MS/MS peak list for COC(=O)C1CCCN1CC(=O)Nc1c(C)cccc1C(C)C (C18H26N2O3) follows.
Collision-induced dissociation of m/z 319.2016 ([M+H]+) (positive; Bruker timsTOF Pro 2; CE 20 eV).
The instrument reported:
{"mass": [142.087,319.202,259.181,114.092],
 "h": [100,38,37,10],
 "label": ["C7H12NO2+","C18H27N2O3+","C16H23N2O+","C6H12NO+"]}
Ion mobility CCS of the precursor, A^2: 178.1
